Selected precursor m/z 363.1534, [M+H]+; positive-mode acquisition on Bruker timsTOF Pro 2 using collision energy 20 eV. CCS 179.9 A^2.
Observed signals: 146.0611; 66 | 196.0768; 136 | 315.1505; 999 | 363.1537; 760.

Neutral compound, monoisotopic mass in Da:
362.1453
Precursor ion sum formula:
C22H23N2OS+
Note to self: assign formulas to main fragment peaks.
315.1505 C21H19N2O+; 196.0768 C13H10NO+; 146.0611 C9H8NO+
What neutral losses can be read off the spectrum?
CH4S (methanethiol) to 315.1505
Elemental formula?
C22H22N2OS
Please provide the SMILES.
CSCc1cccc(NC(=O)c2cccc(-c3ccccn3)c2C)c1C
